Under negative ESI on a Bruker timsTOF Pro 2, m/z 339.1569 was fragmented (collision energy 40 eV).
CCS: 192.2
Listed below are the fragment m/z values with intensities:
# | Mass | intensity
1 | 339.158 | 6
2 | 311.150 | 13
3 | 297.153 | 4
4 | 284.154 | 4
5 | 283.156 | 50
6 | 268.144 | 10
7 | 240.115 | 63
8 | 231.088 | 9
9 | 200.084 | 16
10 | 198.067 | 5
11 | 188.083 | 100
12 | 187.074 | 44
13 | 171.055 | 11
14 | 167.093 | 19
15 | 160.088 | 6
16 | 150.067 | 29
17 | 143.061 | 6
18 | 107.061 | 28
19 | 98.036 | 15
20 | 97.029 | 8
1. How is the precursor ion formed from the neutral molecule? [M-H]-
2. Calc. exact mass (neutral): 340.1648
3. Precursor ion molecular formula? C17H19N6O2-
4. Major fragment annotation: 240.115 C14H14N3O-, 200.084 C11H10N3O-, 188.083 C10H10N3O-, 167.093 C7H11N4O-, 150.067 C7H8N3O-
5. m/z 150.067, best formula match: C7H8N3O-
6. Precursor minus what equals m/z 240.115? C3H5N3O
7. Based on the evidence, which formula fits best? C17H20N6O2
8. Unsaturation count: 11
9. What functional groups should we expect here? tertiary amine; pyridine; piperidine; pyrimidine
10. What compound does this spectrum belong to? 5-[1-({7-methyl-4-oxo-4H-pyrido[1,2-a]pyrimidin-2-yl}methyl)piperidin-2-yl]-2,3-dihydro-1H-1,2,4-triazol-3-one
11. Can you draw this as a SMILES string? Cc1ccc2nc(CN3CCCCC3c3nc(=O)[nH][nH]3)cc(=O)n2c1
